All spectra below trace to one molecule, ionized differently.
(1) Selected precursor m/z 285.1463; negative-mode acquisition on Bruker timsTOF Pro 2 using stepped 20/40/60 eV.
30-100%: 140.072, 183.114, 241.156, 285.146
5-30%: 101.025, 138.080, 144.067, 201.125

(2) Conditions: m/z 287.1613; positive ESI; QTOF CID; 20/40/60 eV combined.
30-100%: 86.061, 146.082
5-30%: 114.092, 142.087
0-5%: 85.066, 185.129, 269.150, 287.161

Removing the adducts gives 286.1536 from 285.1463 as [M-H]-, 286.1540 from 287.1613 as [M+H]+.
FORMULA	C13H22N2O5
FRAGMENTS	from the [M-H]- precursor, 241.156 C12H21N2O3-; 201.125 C9H17N2O3-; 183.114 C9H15N2O2-; 144.067 C6H10NO3-; 140.072 C7H10NO2-
SMILES	CC(C)(C)C(=O)NCC(=O)N1CCOCC1CC(=O)O
